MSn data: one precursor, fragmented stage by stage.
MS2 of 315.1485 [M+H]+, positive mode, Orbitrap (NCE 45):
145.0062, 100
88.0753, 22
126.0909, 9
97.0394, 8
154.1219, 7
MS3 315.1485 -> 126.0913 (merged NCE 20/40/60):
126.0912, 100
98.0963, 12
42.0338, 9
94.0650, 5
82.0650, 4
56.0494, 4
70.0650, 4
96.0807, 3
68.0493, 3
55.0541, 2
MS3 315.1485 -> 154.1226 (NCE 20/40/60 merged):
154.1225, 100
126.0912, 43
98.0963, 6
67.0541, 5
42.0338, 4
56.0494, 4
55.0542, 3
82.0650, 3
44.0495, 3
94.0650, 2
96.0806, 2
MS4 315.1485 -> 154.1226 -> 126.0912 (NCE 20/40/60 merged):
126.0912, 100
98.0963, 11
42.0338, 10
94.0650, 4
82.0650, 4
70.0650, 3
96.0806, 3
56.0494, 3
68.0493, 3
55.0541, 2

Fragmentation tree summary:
C13H23N4O3S+ -(C6H11N3O2S)-> C7H12NO+
C13H23N4O3S+ -(C4H7N3O2S)-> C9H16NO+ -(C2H4)-> C7H12NO+
Q: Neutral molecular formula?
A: C13H22N4O3S
Q: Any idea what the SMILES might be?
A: Cn1cc(S(=O)(=O)NCC2(N3CCOCC3)CCC2)cn1
